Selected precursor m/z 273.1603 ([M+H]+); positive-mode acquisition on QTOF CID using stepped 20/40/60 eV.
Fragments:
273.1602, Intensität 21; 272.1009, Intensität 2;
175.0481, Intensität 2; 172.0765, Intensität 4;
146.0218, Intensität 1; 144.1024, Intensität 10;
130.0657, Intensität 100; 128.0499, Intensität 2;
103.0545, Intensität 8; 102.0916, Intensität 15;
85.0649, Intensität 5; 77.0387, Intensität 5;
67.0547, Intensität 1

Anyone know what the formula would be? C16H20N2O2
Identity: 3-(1H-indol-3-yl)-N-(oxan-3-yl)propanamide
Structure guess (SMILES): O=C(CCc1c[nH]c2ccccc12)NC1CCCOC1
